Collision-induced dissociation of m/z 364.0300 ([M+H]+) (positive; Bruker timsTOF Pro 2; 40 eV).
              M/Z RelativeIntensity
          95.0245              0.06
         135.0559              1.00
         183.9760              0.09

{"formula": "C15H14BrN3O3", "smiles": "c1cccc(Br)c1C(NC(=O)c1cnn(C2CC2)c1)C(=O)O"}
